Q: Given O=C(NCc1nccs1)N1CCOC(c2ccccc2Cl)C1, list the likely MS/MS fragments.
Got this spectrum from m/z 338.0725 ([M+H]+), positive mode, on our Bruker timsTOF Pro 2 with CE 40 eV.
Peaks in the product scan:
strong (>30%): 98.006
medium (5-30%): 70.029 141.012 180.057 198.069
weak (<5%): 72.044 118.065 130.065 139.031 144.081 145.087 154.042
Ion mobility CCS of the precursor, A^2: 177.1
